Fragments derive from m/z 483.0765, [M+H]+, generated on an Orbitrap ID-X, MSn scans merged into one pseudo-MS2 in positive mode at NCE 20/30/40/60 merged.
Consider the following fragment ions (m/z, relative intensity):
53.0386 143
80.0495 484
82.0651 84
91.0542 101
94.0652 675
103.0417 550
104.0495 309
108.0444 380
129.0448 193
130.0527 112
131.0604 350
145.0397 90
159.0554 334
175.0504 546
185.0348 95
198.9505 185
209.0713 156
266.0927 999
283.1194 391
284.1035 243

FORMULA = C21H19BrN6O3
SMILES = NC(=O)c1nn(CC(=O)N2C(C(=O)Nc3cccc(Br)n3)CC3CC32)c2ccccc12
NAME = Complement factor D-IN-1
